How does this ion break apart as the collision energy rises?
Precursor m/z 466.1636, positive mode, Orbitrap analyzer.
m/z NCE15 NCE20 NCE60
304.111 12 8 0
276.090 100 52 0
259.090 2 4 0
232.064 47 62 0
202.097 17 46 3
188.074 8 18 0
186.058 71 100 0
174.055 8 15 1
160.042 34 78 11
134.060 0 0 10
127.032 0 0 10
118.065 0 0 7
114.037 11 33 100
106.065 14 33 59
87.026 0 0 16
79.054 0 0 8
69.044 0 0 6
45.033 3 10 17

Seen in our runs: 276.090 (C11H18NO5S+) tops the low-energy scan, 114.037 (C5H8NS+) tops the high-energy scan.
{"adduct": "[M+H]+", "formula": "C21H27N3O7S", "class": "Beta lactams", "smiles": "CCOC(=O)OC(C)OC(=O)C1N2C(=O)C(NC(=O)C(N)c3ccccc3)C2SC1(C)C", "name": "bacampicillin"}
